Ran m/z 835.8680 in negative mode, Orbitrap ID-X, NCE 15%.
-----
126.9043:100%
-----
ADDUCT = [M+HCOO]-
NEUTRAL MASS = 790.8698
FORMULA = C18H24I3N3O8
PRECURSOR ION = C19H25I3N3O10-
FRAGMENTS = 126.9043 I-
RDBE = 7
CLASS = Benzenoids > Benzene and substituted derivatives > Benzoic acids and derivatives
GROUPS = amide, alcohol, methoxy, benzene ring
SMILES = COCC(=O)Nc1c(I)c(C(=O)NCC(O)CO)c(I)c(C(=O)N(C)CC(O)CO)c1I
NAME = iopromide
